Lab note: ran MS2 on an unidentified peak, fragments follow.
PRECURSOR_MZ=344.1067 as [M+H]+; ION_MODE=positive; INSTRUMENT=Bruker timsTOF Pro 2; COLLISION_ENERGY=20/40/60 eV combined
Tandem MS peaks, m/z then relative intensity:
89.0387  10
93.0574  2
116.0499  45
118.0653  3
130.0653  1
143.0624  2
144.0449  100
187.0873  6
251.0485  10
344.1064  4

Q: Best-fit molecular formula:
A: C17H17N3O3S
Q: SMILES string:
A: c1cccc(NS(=O)(=O)CCNC(=O)c2cc3ccccn3c2)c1
